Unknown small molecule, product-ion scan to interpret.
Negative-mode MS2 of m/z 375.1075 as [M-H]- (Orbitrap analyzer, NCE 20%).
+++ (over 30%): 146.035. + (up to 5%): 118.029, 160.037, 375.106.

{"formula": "C18H15F3N4O2", "smiles": "c1(=O)c2ccccc2nnn1CCCC(=O)Nc1ccc(C(F)(F)F)cc1"}
